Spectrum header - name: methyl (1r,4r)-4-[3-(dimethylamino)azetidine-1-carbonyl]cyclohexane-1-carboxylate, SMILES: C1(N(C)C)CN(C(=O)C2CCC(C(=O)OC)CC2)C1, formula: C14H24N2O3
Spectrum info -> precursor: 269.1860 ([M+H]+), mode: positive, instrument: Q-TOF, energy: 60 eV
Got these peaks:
strong (>30%): 79.0555 [C6H7+] 81.0708 [C6H9+]
medium (5-30%): 77.0392 [C6H5+] 84.0814 [C5H10N+] 85.0772 [C4H9N2+]
weak (<5%): 86.0849 [C4H10N2+]
Collision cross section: 169.4
